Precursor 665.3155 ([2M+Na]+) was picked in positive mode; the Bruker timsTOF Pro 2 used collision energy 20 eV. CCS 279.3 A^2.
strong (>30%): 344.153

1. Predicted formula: C15H23N5OS
